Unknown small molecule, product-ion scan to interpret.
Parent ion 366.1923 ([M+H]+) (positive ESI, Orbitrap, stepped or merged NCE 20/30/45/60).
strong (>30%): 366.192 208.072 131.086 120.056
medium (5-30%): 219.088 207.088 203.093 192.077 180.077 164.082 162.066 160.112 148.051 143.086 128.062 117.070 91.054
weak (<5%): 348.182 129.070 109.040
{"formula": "C20H23N5O2", "smiles": "Cc1oc(-c2cnn(C)c2)nc1C(=O)N1CC(CN)C(c2ccccc2)C1"}
